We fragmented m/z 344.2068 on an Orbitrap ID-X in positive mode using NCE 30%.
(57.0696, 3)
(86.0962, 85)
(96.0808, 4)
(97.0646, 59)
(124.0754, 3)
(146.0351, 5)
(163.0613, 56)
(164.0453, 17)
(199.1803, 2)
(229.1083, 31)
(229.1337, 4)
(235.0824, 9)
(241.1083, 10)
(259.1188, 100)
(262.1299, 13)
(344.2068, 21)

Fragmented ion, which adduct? [M+H]+. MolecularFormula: C18H25N5O2. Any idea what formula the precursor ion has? C18H26N5O2+. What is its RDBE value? 9. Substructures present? amide, tertiary amine, pyridine, piperidine, imidazole. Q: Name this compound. N-{[4-(piperidin-1-yl)oxan-4-yl]methyl}-3H-imidazo[4,5-b]pyridine-5-carboxamide. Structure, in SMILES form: O=C(NCC1(N2CCCCC2)CCOCC1)c1ccc2[nH]cnc2n1.
